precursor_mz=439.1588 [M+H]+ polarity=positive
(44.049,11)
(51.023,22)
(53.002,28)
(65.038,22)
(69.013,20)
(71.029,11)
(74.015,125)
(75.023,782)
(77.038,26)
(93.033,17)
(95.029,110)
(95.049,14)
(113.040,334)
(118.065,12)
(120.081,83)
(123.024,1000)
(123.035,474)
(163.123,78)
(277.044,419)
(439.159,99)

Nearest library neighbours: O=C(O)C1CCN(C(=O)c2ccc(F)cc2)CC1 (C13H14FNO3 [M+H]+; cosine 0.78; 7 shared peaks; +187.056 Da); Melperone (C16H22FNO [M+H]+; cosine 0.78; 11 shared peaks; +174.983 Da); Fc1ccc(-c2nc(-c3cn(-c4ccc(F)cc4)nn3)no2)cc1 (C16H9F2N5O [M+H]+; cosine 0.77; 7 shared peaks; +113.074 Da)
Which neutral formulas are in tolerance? C23H23FN4O2S (-2.4 ppm), C13H33Cl2N6O2PS (+3.4 ppm), C18H26F3N2O5P (-3.7 ppm), C11H20F6N10S (+4.1 ppm); 124 CHNOPSFCl formulas within 5 ppm
Formula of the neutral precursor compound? C23H23FN4O2S
Main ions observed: 277.044 C13H10FN2O2S+; 163.123 C10H15N2+; 123.024 C7H4FO+; 120.081 C8H10N+; 95.029 C6H4F+; 75.023 C6H3+
Substructures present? amide; aniline nitrogen; benzene ring; piperazine; thiazole; aryl fluoride
Structure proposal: O=C(Nc1nc(CCC(=O)N2CCN(c3ccccc3)CC2)cs1)c1ccc(F)cc1
Which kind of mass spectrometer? Orbitrap ID-X, MSn scans merged into one pseudo-MS2
Collision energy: merged NCE 20/30/40/60
